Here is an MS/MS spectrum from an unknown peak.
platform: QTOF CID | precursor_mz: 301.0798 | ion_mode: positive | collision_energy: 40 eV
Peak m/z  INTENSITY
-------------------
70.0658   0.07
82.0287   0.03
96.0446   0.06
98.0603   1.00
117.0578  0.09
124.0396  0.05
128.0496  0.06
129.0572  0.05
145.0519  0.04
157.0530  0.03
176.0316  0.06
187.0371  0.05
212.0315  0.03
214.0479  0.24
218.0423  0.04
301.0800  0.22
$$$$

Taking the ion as [M+H]+, the neutral mass is 301.0798 - 1.0073 = 300.0725 Da.
54 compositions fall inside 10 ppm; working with C13H11F3N2O3 (+1.2 ppm; RDBE 8).
MS2 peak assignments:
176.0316 C7H5F3NO+, loss of C6H7NO2
124.0396 C6H6NO2+, loss of C7H6F3NO
98.0603 C5H8NO+, loss of C8H4F3NO2
96.0446 C5H6NO+, loss of C8H6F3NO2
70.0658 C4H8N+, loss of C9H4F3NO3
Verdict: Cc1nc(C)c(C(=O)Nc2ccc(OC(F)(F)F)cc2)o1 (formula C13H11F3N2O3).
